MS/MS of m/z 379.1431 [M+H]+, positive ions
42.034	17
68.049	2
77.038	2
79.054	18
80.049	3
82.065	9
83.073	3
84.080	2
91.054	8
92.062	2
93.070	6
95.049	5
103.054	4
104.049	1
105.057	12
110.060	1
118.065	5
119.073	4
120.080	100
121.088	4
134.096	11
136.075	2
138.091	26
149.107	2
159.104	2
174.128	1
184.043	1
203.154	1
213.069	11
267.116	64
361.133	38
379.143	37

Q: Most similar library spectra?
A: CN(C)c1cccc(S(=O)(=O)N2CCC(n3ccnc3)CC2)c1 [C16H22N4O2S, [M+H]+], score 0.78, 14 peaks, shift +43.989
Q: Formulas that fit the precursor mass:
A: C20H19ClN6 (-0.4 ppm), C17H22N4O4S (-0.9 ppm), C12H25F2N2O7P (-2.4 ppm), C19H23ClN2O4 (+3.1 ppm); 65 CHNOPSFCl formulas within 5 ppm
Q: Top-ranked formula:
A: C17H22N4O4S
Q: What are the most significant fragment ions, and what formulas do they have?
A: 361.133 C17H21N4O3S+, 267.116 C13H19N2O2S+, 120.080 C8H10N+, 79.054 C6H7+, 42.034 C2H4N+
Q: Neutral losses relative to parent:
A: H2O (water) to 361.133
Q: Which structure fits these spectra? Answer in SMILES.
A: N1(S(=O)(=O)c2cccc(N(C)C)c2)CCCC(n2cc(C(=O)O)cn2)C1
Q: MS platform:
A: Orbitrap ID-X
Q: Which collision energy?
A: merged NCE 15/20/30/60
